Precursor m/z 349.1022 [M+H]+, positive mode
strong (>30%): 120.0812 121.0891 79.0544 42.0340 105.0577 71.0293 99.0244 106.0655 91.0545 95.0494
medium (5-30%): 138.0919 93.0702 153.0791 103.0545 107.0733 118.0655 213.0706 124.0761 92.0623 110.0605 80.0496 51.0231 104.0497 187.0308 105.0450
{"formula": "C14H18F2N2O4S", "rdbe": "6", "groups": "carboxylic acid; aniline nitrogen; sulfonamide; benzene ring; piperidine", "smiles": "CN(C)c1cccc(S(=O)(=O)N2CCC(F)(F)C(C(=O)O)C2)c1", "instrument": "Orbitrap ID-X", "collision_energy": "60% (normalized)"}
